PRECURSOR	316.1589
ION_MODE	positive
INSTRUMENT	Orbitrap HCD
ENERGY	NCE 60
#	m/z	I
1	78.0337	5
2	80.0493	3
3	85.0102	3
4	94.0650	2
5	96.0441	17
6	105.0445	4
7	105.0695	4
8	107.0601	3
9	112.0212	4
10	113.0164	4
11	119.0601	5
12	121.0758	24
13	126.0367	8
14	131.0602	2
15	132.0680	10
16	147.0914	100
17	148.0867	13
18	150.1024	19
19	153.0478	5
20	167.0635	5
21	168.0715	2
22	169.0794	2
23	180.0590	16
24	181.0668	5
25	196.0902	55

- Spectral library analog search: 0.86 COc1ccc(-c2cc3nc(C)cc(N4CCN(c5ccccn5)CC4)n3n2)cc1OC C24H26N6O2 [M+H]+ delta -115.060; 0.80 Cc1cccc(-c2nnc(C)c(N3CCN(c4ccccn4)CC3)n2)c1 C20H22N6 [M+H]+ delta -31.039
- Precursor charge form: [M+H]+
- Computed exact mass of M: 315.1518
- Formula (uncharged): C16H21N5S
- Rings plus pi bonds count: 9
- What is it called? 4,5-dimethyl-2-(methylsulfanyl)-6-[4-(pyridin-2-yl)piperazin-1-yl]pyrimidine
- Which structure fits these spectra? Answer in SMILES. CSc1nc(C)c(C)c(N2CCN(c3ccccn3)CC2)n1
